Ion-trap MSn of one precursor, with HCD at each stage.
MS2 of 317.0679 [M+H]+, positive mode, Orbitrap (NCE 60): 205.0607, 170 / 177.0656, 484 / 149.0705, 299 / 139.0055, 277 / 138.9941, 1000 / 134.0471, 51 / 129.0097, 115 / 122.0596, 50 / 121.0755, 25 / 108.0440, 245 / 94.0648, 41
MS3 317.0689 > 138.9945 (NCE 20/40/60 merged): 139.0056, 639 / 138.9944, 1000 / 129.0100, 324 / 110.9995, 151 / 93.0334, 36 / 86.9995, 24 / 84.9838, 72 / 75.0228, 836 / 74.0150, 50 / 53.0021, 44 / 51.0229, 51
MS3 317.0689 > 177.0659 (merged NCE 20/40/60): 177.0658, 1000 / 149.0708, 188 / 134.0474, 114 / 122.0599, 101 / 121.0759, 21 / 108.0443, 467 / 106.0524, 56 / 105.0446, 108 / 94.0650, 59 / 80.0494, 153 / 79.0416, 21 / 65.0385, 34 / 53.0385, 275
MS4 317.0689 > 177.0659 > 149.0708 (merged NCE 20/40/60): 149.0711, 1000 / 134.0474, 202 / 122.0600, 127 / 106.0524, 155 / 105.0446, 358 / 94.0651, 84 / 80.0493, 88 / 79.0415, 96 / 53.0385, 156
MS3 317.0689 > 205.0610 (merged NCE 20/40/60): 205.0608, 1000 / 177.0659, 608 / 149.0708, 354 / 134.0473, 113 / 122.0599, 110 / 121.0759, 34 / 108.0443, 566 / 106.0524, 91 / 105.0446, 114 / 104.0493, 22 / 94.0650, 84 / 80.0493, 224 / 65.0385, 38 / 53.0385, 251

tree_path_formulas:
C16H14ClN2O3+ -(C9H10N2O2)-> C7H4ClO+
C16H14ClN2O3+ -(C7H5ClO)-> C9H9N2O2+ -(CO)-> C8H9N2O+
C16H14ClN2O3+ -(C6H5Cl)-> C10H9N2O3+
1. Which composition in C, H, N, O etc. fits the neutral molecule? C16H13ClN2O3
2. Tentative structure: COc1cc(C)c2c(N)c(C(=O)c3ccc(Cl)cc3)oc2n1
